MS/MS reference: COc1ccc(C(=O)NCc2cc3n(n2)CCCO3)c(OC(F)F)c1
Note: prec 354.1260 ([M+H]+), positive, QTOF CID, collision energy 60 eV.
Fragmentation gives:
over 30% | 95.030; 110.017; 137.071; 153.035
5 to 30% | 75.023; 77.039; 82.021; 97.045; 125.040; 138.012; 151.039; 201.036
up to 5% | 67.018; 71.060; 74.015
